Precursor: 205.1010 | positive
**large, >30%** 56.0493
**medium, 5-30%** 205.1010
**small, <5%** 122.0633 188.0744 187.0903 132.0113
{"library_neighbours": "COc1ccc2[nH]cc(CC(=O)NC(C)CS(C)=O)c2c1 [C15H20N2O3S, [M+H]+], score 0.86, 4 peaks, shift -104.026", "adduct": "[M+H-H2O]+", "formula": "C8H18N2O3S", "fragments": "188.0744 C8H14NO2S+, 122.0633 C4H12NOS+, 56.0493 C3H6N+", "neutral_losses": "H3N (ammonia) to 188.0744", "rdbe": "1", "smiles": "CCCCS(=N)(=O)CCC(N)C(=O)O", "instrument": "Orbitrap ID-X", "collision_energy": "NCE 15"}
